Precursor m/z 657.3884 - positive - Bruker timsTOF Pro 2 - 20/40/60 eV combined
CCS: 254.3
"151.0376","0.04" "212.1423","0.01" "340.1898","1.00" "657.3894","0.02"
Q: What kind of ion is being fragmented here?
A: [2M+Na]+
Q: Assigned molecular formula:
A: C19H27NO3
Q: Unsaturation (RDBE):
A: 7
Q: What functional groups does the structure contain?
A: carboxylic acid, amide, benzene ring
Q: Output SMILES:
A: C1Cc2ccc(C(C)(C)C)cc2CN1C(=O)CC(C)CC(=O)O
